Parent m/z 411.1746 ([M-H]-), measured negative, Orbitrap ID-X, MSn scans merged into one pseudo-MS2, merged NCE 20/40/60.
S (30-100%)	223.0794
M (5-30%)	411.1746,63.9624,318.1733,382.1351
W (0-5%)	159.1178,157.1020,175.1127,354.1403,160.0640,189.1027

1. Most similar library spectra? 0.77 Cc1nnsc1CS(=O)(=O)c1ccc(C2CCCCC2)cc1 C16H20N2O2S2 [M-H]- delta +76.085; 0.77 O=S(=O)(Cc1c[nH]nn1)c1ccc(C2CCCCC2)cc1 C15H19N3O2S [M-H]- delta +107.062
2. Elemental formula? C23H28N2O3S
3. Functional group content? lactam, aniline nitrogen, sulfonamide, benzene ring
4. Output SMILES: CCN1C(=O)CCc2cc(NS(=O)(=O)c3ccc(C4CCCCC4)cc3)ccc21
5. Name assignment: 4-CYCLOHEXYL-N-(1-ETHYL-2-OXO-1,2,3,4-TETRAHYDROQUINOLIN-6-YL)BENZENE-1-SULFONAMIDE
